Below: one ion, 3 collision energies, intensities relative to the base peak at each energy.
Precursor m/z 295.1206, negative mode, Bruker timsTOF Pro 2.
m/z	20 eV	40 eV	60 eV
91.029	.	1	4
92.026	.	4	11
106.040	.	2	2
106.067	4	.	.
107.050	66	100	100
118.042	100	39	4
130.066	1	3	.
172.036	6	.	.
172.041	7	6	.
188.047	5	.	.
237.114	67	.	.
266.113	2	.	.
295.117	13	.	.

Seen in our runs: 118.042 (C6H4N3-) tops the low-energy scan, 107.050 (C7H7O-) tops the high-energy scan.
1. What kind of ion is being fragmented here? [M-H]-
2. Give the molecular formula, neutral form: C16H16N4O2
3. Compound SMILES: Cc1cccc(OCC(=O)NCc2nnc3ccccn23)c1
